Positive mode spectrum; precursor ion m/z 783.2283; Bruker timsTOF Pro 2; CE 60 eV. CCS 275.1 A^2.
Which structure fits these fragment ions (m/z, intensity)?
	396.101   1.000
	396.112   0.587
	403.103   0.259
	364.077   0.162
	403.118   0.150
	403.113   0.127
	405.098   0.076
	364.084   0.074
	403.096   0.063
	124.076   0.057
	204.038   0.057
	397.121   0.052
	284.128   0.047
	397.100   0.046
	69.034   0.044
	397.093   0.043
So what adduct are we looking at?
[2M+Na]+
Assigned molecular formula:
C18H21FN2O4S
Parent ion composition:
C36H42F2N4NaO8S2+
MS2 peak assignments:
124.076 C7H10NO+
Structure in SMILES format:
CCN(CC)S(=O)(=O)c1ccc(NC(=O)COc2ccccc2F)cc1
